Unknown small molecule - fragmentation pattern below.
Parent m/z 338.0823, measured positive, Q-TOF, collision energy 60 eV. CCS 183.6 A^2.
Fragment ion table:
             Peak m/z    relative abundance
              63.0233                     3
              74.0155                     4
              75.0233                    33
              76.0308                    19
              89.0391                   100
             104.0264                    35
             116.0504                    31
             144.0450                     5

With [M+H]+ as the ion type, we get M = 338.0823 - 1.0073 = 337.0750.
Within 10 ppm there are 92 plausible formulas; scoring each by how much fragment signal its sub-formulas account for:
C19H12FNO4 0.0 ppm, 100%
C16H17Cl2N3O +0.5 ppm, 100%
C15H11N7OS +1.3 ppm, 100%
C22H11NO3 +3.4 ppm, 100%
C15H11N7OS and C22H11NO3 tie on the fragments. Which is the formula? C15H11N7OS (+1.3 ppm, RDBE 14).
Breaking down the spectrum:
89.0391 C7H5+, loss of C8H7N7OS
76.0308 C6H4+, loss of C9H8N7OS
75.0233 C6H3+, loss of C9H9N7OS
74.0155 C6H2+, loss of C9H10N7OS
These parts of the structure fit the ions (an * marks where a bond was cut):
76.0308 *c1ccc(*)cc1
75.0233 *c1ccc(*)cc1
74.0155 *c1ccc(*)cc1
The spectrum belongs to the C15H11N7OS compound O=C(Nc1nnc(-c2cccs2)[nH]1)c1ccc(-n2ccnn2)cc1.
